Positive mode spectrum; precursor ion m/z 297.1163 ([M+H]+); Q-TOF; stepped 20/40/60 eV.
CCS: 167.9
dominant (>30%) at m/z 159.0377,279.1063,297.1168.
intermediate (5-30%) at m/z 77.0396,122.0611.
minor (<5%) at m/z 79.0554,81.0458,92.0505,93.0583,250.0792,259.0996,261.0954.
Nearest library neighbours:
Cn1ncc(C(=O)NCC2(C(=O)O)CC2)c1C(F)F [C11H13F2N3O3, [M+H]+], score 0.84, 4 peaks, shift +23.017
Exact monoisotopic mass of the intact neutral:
296.1085
Neutral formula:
C13H14F2N4O2
Parent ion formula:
C13H15F2N4O2+
Peak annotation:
279.1063 C13H13F2N4O+, 261.0954 C13H11F2N4+, 159.0377 C6H5F2N2O+
Structure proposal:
Cn1nc(C(=O)NCc2cccc(CO)n2)cc1C(F)F
